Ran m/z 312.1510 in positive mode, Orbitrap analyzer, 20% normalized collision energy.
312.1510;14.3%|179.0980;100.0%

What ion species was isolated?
[M+H]+
Formulas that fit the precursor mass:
C12H26ClN3O2S (+1.0 ppm), C18H18FN3O (+1.1 ppm), C9H21N5O7 (-1.2 ppm), C16H23FNO2P (-4.2 ppm), C17H23ClFNO (-4.8 ppm); 15 CHNOPSFCl formulas within 5 ppm
Write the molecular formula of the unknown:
C18H18FN3O
Fragment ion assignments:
179.0980 C10H12FN2+
Notes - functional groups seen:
urea, benzene ring, aryl fluoride
Output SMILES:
Cc1cccc(NC(=O)N(C2=NCCC2)c2cccc(F)c2)c1
